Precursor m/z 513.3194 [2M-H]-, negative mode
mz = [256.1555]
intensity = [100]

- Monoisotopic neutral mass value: 257.1627
- Identify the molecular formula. C13H23NO4
- Key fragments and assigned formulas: 256.1555 C13H22NO4-
- Structural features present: carboxylic acid, amide, morpholine
- Molecular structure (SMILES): CCCC(CCC)C(=O)N1CCOC(C(=O)O)C1
- Instrument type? Bruker timsTOF Pro 2
- Collision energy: 40 eV
- Collision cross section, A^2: 224.8
